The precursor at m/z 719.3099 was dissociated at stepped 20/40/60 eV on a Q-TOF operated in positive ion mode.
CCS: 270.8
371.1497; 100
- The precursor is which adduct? [2M+Na]+
- Exact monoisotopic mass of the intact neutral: 348.1598
- Empirical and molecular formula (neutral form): C17H21FN4O3
- Proposed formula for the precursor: C34H42F2N8NaO6+
